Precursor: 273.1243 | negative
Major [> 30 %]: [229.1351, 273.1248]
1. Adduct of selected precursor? [M-H]-
2. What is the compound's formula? C15H18N2O3
3. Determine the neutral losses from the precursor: CO2 (carbon dioxide) to 229.1351
4. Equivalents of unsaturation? 8
5. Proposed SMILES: O=C(O)c1ccc(C(=O)N2CCC3(CCCC3)C2)cn1
6. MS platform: Bruker timsTOF Pro 2
7. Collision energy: stepped 20/60 eV
8. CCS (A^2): 179.9
